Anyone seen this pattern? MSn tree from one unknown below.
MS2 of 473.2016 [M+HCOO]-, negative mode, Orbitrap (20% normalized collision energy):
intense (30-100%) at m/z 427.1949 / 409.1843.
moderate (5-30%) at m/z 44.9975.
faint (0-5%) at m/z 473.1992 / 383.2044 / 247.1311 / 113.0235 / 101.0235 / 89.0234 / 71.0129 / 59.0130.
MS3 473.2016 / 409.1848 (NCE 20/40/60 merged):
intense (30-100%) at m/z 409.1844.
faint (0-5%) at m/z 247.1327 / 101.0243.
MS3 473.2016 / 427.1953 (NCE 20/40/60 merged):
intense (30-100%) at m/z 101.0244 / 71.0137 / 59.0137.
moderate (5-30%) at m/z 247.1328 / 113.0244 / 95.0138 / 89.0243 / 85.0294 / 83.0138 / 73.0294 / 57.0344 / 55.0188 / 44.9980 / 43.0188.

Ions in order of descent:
C22H33O11-, minus CH4O3 gives C21H29O8-
C22H33O11-, minus CH2O2 gives C21H31O9-
Formula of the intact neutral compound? C21H32O9. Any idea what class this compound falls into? Terpene lactones. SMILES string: C=C1C(=O)OC2CC(C)=C(C(C)CCCOC3OC(CO)C(O)C(O)C3O)C(O)C12.
